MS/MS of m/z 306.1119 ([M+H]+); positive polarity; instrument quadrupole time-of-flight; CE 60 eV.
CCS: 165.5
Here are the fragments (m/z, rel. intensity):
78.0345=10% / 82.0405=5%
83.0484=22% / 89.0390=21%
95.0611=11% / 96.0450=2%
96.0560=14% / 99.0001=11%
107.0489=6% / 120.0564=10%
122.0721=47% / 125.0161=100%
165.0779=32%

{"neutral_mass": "305.1043", "precursor_ion": "C14H17ClN5O+", "fragments": "165.0779 C7H9N4O+, 125.0161 C7H6Cl+, 122.0721 C6H8N3+", "diagnostic_ions": "125.0161 = chlorobenzyl", "formula": "C14H16ClN5O", "rdbe": "9", "groups": "urea; benzene ring; aryl chloride", "name": "1-[(3-chlorophenyl)methyl]-3-{5H,6H,7H,8H-[1,2,4]triazolo[1,5-a]pyridin-6-yl}urea", "smiles": "O=C(NCc1cccc(Cl)c1)NC1CCc2ncnn2C1"}
